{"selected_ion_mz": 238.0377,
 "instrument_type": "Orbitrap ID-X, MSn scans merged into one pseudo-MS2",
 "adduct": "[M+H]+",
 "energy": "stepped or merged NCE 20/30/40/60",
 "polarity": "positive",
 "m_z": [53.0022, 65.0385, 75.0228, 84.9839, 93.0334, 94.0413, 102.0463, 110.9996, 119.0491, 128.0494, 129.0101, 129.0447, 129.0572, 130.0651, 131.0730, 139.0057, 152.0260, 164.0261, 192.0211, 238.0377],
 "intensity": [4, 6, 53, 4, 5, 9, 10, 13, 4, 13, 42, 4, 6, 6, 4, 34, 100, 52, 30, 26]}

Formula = C10H8ClN3O2
Fragments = 110.9996 C6H4Cl+; 75.0228 C6H3+
Name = 1-(3-chlorophenyl)-5-methyl-1H-1,2,3-triazole-4-carboxylic acid
Smiles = Cc1c(C(=O)O)nnn1-c1cccc(Cl)c1
